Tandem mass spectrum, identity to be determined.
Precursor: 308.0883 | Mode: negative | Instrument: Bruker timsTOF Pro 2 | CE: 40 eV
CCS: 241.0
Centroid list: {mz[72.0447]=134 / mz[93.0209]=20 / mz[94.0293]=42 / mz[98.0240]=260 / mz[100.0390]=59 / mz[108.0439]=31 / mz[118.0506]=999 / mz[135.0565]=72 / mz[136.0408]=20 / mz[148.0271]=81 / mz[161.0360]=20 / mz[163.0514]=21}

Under [M-H]-, neutral M equals 308.0883 + 1.0073 = 309.0956 Da.
Candidates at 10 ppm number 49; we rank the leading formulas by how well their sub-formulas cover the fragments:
C13H15N3O6 -1.6 ppm, 100%
C14H11N7O2 -6.0 ppm, 100%
C11H14F3N3O4 +6.3 ppm, 100%
Product-ion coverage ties C13H15N3O6 with C14H11N7O2; formula assigned as C13H15N3O6 (-1.6 ppm, RDBE 8).
Explained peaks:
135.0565 C7H7N2O-, loss of C6H7NO5
118.0506 C4H8NO3-, loss of C9H6N2O3
108.0439 C6H6NO-, loss of C7H8N2O5
100.0390 C4H6NO2-, loss of C9H8N2O4
98.0240 C4H4NO2-, loss of C9H10N2O4
94.0293 C5H4NO-, loss of C8H10N2O5
72.0447 C3H6NO-, loss of C10H8N2O5
Interpreted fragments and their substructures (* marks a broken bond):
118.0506 *NCC(C)(O)C(=O)O
Final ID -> CC(O)(CNC(=O)CCc1nc(-c2ccco2)no1)C(=O)O | C13H15N3O6
